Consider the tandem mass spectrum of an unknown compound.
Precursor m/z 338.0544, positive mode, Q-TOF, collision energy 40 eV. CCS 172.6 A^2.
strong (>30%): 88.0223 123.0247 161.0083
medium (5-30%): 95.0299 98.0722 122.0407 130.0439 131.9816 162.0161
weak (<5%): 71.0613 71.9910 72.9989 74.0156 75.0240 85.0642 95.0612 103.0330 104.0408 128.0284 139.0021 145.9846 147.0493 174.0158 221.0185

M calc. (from [M+H]+): 338.0544 - 1.0073 = 337.0471 Da
Of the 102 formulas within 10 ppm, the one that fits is C13H12FN5OS2 (+1.2 ppm, RDBE 10).
Observed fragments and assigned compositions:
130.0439 C4H8N3S+, loss of C9H5FN2OS
95.0299 C6H4F+, loss of C7H9N5OS2
Structure: CN(C)c1nnc(SCc2noc(-c3ccc(F)cc3)n2)s1 (C13H12FN5OS2).
